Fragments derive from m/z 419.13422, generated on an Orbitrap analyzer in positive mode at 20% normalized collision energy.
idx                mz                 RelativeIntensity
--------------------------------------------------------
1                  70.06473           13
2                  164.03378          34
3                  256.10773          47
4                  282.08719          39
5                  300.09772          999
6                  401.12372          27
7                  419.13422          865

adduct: [M+H]+
neutral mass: 418.1277
formula: C22H18N4O5
rdbe: 16
smiles: COc1ccc(-c2ccnc3cc(C(=O)Nc4ccc5c(c4)OCO5)nn23)cc1OC
name: N-(2H-1,3-BENZODIOXOL-5-YL)-7-(3,4-DIMETHOXYPHENYL)PYRAZOLO[1,5-A]PYRIMIDINE-2-CARBOXAMIDE
